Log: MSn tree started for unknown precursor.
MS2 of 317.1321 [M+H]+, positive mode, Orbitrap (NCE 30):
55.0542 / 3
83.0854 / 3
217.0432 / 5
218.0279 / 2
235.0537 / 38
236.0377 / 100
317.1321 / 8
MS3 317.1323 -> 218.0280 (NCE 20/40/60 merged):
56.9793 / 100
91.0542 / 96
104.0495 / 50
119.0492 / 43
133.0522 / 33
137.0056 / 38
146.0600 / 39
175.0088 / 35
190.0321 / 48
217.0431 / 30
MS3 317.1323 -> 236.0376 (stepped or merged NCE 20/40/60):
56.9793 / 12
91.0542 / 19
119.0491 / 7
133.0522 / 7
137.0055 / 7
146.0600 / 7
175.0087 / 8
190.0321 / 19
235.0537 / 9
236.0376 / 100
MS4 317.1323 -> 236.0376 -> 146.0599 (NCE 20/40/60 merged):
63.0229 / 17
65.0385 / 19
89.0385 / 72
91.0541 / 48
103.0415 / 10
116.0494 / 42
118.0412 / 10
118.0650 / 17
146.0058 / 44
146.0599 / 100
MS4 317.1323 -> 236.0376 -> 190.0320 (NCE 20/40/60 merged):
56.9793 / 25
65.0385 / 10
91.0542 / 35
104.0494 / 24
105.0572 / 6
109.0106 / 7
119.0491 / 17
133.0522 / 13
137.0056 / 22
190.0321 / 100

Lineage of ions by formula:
C17H21N2O2S+ -(C6H13N)-> C11H8NO2S+
{"formula": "C17H20N2O2S", "smiles": "COc1ccccc1-c1nc(C(=O)NC2CCCCC2)cs1"}
